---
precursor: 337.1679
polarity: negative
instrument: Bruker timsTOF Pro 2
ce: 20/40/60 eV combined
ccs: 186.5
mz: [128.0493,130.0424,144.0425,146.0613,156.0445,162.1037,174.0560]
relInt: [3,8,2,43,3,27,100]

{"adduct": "[M-H]-", "candidate_formulas": "C19H22N4O2 (+2.7 ppm), C14H28FN2O4P (-5.6 ppm), C14H22F4N4O (+6.5 ppm), C13H27ClN4O4 (+9.1 ppm); 38 CHNOPSFCl formulas within 10 ppm", "formula": "C19H22N4O2", "precursor_ion": "C19H21N4O2-", "smiles": "O=C(Nc1cccnc1N1CCCC1)NC1c2ccccc2CC1O", "name": "3-[(1R,2S)-2-hydroxy-2,3-dihydro-1H-inden-1-yl]-1-[2-(pyrrolidin-1-yl)pyridin-3-yl]urea"}
